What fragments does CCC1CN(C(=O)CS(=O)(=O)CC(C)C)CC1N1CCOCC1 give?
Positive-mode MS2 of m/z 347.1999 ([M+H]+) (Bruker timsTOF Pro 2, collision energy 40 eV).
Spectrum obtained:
TALL, over 30%: m/z 98.0968 [C6H12N+]
MEDIUM, 5 to 30%: m/z 88.0761 [C4H10NO+],100.0760 [C5H10NO+],110.0603 [C6H8NO+],139.0997 [C8H13NO+],168.1386 [C10H18NO+],291.1382 [C12H23N2O4S+],347.1998 [C16H31N2O4S+]
Collision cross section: 176.8
